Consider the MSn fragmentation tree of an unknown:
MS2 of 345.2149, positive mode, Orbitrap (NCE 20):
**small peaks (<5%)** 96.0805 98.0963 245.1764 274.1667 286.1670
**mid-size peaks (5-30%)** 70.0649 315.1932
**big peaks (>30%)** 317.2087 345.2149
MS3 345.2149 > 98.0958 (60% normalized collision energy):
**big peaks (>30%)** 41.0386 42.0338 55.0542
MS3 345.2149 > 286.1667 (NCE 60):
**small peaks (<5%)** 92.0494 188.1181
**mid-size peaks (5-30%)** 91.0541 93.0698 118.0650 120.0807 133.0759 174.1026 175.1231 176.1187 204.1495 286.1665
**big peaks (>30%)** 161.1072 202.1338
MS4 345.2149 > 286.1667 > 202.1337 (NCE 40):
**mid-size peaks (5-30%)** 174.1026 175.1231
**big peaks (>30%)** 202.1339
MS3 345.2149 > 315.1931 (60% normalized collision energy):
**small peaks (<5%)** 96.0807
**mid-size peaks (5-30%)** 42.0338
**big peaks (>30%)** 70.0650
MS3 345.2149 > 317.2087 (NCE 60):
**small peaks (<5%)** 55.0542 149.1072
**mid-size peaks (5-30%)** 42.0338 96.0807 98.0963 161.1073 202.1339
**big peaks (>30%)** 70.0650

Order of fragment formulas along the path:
C16H25N8O+ -(C10H13N7O)-> C6H12N+
C16H25N8O+ -(H2N2)-> C16H23N6O+
C16H25N8O+ -(N2)-> C16H25N6O+
- Determine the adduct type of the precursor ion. [M+H]+
- What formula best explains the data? C16H24N8O
- What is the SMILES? Cc1nc(C2CCN(C)CC2)c2n1CCN(C(=O)Cn1cnnn1)C2
